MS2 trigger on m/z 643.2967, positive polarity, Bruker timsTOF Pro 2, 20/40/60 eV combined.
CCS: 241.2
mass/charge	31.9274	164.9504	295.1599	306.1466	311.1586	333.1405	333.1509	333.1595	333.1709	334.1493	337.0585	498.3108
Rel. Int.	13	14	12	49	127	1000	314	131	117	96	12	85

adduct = [2M+Na]+
formula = C16H18N6O
rdbe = 11
